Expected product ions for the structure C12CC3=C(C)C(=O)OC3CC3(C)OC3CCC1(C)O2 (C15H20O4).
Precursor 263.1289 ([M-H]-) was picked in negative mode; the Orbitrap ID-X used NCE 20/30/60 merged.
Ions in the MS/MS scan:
[57.0343,4] [147.0449,5] [151.1127,9] [175.1123,3] [177.1281,8] [191.1435,7] [201.1278,16] [219.1381,100] [263.1274,69]
